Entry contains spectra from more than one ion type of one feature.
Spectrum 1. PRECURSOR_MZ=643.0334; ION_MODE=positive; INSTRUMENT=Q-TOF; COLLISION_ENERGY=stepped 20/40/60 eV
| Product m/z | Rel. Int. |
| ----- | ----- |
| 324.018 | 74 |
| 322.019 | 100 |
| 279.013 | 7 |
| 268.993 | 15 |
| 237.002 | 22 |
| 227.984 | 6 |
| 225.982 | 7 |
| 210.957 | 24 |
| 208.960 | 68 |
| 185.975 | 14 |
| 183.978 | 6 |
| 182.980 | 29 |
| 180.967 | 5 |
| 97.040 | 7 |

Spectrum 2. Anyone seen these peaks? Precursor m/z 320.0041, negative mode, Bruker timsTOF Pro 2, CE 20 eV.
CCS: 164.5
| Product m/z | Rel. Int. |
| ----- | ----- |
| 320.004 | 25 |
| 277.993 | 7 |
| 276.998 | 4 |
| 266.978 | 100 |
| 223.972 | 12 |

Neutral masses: 321.0131 from 643.0334 as [2M+H]+, 321.0114 from 320.0041 as [M-H]-.
Question: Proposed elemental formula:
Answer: C13H12BrN3O2
Question: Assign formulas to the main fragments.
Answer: from the [2M+H]+ precursor, 322.019 C13H13BrN3O2+; 268.993 C10H10BrN2O2+; 208.960 C9H6BrO+; 182.980 C8H8Br+; 97.040 C4H5N2O+
Question: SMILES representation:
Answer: N1C(=O)N(CCC#N)C(=O)CC1c1cccc(Br)c1
